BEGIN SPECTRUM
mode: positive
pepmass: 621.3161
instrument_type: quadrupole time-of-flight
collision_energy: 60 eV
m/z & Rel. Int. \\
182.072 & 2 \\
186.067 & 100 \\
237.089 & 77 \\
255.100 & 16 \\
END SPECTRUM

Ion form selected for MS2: [2M+H]+
Exact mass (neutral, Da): 310.1542
Assigned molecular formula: C16H18N6O
Structure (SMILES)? CC(C)(C)n1cnc(C(=O)Nc2ccccc2-c2cc[nH]n2)n1
Name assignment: 1-tert-butyl-N-[2-(1H-pyrazol-3-yl)phenyl]-1H-1,2,4-triazole-3-carboxamide
